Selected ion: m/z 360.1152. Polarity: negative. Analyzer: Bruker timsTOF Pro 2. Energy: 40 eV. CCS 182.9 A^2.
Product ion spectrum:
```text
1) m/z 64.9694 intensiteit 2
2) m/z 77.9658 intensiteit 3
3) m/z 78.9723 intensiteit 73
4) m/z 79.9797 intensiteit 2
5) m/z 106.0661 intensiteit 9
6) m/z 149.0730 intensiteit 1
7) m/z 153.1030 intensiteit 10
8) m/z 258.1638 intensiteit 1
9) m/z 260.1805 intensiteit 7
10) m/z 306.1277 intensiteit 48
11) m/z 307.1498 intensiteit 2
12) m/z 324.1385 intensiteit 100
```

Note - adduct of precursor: [M+Cl]-
Which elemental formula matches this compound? C15H23N3O3S
Ion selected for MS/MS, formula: C15H23ClN3O3S-
Give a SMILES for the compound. CC(N)C1CCCCN1C(=O)c1cccc(CS(N)(=O)=O)c1
